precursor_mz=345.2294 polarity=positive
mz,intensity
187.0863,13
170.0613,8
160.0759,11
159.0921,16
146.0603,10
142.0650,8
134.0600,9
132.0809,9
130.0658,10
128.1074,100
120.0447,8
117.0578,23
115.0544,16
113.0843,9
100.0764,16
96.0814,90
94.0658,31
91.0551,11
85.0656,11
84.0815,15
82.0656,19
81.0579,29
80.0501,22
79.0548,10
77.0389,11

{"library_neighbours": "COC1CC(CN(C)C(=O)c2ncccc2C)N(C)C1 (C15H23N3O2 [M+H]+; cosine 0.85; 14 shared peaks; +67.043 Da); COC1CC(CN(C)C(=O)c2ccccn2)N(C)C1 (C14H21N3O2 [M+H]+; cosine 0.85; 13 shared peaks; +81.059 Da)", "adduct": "[M+H]+", "neutral_mass": "344.2212", "candidate_formulas": "C14H31F3N4S (-0.1 ppm), C19H28N4O2 (+2.6 ppm), C9H29FN10OS (-2.7 ppm), C19H36OS2 (+4.0 ppm), C16H32N4O2S (-7.2 ppm); 22 CHNOPSFCl formulas within 10 ppm", "formula": "C19H28N4O2", "fragments": "128.1074 C7H14NO+, 96.0814 C6H10N+, 94.0658 C6H8N+, 81.0579 C5H7N+, 80.0501 C5H6N+", "diagnostic_ions": "77.0389 = phenyl", "smiles": "c1ccc(-n2nccc2CN(C)CC2CC(OC)CN2C)c(OC)c1", "instrument": "Bruker timsTOF Pro 2", "collision_energy": "60 eV", "ccs": "175.4"}
